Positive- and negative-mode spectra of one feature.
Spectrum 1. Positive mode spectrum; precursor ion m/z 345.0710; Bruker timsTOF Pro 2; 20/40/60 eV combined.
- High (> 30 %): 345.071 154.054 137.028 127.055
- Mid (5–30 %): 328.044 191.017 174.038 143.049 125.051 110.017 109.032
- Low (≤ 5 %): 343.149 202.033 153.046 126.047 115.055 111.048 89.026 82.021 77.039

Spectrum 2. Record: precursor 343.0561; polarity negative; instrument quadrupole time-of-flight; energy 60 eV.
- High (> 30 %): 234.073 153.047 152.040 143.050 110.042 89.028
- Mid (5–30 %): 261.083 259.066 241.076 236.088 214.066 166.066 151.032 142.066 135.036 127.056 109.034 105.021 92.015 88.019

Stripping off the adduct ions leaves 344.0637 from 345.0710 as [M+H]+; 344.0634 from 343.0561 as [M-H]-.
formula: C17H13FN2O3S
fragments: from the [M+H]+ precursor, 328.044 C17H11FNO3S+, 191.017 C10H7O2S+, 127.055 C10H7+, 125.051 C6H6FN2+
name: 2-fluoro-4-(naphthalene-1-sulfonamido)benzamide
smiles: NC(=O)c1ccc(NS(=O)(=O)c2cccc3ccccc23)cc1F
